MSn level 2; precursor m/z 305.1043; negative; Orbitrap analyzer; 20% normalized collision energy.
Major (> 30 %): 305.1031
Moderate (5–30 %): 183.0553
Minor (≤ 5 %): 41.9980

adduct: [M-H]-
candidate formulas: C17H14N4O2 (-0.3 ppm), C10H19F4N2O2P (-1.5 ppm), C11H19ClF4N2O (-2.0 ppm), C7H20F2N6OS2 (+2.5 ppm), C12H17F3N4S (-3.4 ppm); 25 CHNOPSFCl formulas within 5 ppm
formula: C17H14N4O2
smiles: CC(=O)c1ccc2[nH]cc(C=NNC(=O)c3ccncc3)c2c1
